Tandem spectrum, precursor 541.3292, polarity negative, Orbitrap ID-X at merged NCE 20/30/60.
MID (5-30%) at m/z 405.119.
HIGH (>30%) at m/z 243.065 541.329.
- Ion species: [M+Cl]-
- Predicted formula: C30H50O6
- Which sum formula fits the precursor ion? C30H50ClO6-
- Biosynthetic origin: Terpenoids / Triterpenoids
- Give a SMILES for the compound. CC1(C)CC2C3=CCC4C5(C)CCC(O)C(C)(CO)C5CCC4(C)C3(C)CC(O)C2(CO)C(O)C1O
- List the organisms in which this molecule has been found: Gymnema sylvestre, Camellia sasanqua, Camellia oleifera and 3 more
